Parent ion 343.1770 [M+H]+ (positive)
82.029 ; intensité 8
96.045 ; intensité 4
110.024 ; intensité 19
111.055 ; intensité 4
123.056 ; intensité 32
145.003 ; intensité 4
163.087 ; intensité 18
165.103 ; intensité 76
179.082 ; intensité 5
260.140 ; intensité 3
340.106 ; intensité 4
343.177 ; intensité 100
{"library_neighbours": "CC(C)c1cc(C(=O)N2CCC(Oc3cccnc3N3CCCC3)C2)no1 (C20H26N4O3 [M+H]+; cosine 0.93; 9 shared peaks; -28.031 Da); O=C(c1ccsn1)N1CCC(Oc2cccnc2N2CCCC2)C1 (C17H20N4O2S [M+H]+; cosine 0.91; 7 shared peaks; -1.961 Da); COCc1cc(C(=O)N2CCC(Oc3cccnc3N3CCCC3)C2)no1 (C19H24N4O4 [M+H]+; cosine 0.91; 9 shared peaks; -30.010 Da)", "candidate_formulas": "C18H22N4O3 (+1.6 ppm), C10H26N6O5S (+3.5 ppm), C13H22F4N4O2 (+5.4 ppm), C15H32ClO4P (-8.6 ppm); 49 CHNOPSFCl formulas within 10 ppm", "formula": "C18H22N4O3", "precursor_ion": "C18H23N4O3+", "smiles": "c1(C)cc(C(=O)N2CCC(Oc3cccnc3N3CCCC3)C2)no1", "name": "3-{[1-(5-methyl-1,2-oxazole-3-carbonyl)pyrrolidin-3-yl]oxy}-2-(pyrrolidin-1-yl)pyridine", "instrument": "Bruker timsTOF Pro 2", "collision_energy": "stepped 20/40/60 eV", "ccs": "174.0"}
